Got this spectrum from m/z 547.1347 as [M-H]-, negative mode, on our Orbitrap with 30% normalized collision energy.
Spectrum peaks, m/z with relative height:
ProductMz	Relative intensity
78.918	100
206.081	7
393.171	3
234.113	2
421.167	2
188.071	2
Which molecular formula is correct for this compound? C28H29BrN4O3
What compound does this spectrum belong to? Zaurategrast ethyl ester
Inferred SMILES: BrC1=C(NC(Cc2ccc(Nc3nccc4ccncc34)cc2)C(=O)OCC)C2(CCCCC2)C1=O
